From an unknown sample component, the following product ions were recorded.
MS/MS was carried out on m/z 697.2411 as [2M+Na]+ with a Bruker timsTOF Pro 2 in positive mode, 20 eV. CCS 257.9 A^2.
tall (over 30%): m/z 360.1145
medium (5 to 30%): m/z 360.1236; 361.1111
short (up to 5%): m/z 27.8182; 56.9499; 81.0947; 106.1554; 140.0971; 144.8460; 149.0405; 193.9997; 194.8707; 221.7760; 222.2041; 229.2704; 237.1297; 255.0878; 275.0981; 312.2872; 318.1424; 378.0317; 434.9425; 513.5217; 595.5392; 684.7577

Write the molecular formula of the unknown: C19H19N3OS
Give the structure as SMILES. CSCc1nc2ccccc2n1CC(=O)N1Cc2ccccc2C1
